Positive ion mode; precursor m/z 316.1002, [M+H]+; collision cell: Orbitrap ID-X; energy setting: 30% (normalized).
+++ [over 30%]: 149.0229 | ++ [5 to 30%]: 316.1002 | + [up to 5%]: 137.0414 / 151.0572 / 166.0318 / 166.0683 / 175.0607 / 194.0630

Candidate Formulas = C17H17NO3S (0.0 ppm), C8H19FN5O3PS (-0.3 ppm), C12H24Cl2NO2P (+2.4 ppm), C18H10FN5 (+2.9 ppm); 25 CHNOPSFCl formulas within 5 ppm
Formula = C17H17NO3S
Precursor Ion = C17H18NO3S+
Fragments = 194.0630 C10H12NOS+, 149.0229 C8H5O3+
Smiles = c12ccc(C(=O)N3CCC(c4cccs4)CC3)cc1OCO2
